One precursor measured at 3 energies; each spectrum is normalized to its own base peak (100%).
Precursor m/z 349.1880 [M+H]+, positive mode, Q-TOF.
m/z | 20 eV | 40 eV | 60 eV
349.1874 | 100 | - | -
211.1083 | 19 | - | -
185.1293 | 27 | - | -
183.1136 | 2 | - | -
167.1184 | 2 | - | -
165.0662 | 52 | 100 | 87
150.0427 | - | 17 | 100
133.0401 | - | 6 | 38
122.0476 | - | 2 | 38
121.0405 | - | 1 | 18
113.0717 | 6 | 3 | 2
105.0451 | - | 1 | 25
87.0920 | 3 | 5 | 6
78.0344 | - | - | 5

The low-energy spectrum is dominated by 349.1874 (C17H25N4O4+), the high-energy spectrum by 150.0427 (C7H6N2O2+).
1. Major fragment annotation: 211.1083 C10H15N2O3+, 185.1293 C9H17N2O2+, 165.0662 C8H9N2O2+, 150.0427 C7H6N2O2+, 133.0401 C7H5N2O+, 122.0476 C6H6N2O+, 121.0405 C6H5N2O+, 105.0451 C6H5N2+
2. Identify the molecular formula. C17H24N4O4
3. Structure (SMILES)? COc1ccc(NC(=O)N2CCN(C(=O)C3CCCO3)CC2)c(C)n1
